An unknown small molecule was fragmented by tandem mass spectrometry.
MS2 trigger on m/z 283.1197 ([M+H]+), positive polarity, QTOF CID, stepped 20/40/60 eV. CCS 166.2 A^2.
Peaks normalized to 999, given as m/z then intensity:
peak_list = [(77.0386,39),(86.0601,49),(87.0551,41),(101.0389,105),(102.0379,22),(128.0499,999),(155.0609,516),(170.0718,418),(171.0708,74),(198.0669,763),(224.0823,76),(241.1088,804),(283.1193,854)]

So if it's [M+H]+, the molecule itself is 283.1197 - 1.0073 = 282.1124 Da.
Only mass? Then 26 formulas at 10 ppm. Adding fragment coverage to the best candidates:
C15H14N4O2 +2.7 ppm, 96%
C8H11FN10O +8.1 ppm, 96%
C8H19FN6S2 +9.8 ppm, 51%
Result: C15H14N4O2 (+2.7 ppm, RDBE 11). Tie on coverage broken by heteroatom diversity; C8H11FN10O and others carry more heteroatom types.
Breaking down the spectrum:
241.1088 C13H13N4O+, loss of ketene (C2H2O)
224.0823 C13H10N3O+, loss of C2H5NO
198.0669 C11H8N3O+, loss of C4H7NO
170.0718 C10H8N3+, loss of C5H7NO2
128.0499 C9H6N+, loss of C6H9N3O2
86.0601 C4H8NO+, loss of C11H7N3O
77.0386 C6H5+, loss of C9H10N4O2; phenyl
The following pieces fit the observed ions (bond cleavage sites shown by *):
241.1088 *NC(C)c1nc(-c2ccc3ccccc3n2)no1
224.0823 *C(C)c1nc(-c2ccc3ccccc3n2)no1
198.0669 *c1nc(-c2ccc3ccccc3n2)no1
128.0499 *c1ccc2ccccc2n1
ID: CC(=O)NC(C)c1nc(-c2ccc3ccccc3n2)no1  FORMULA: C15H14N4O2
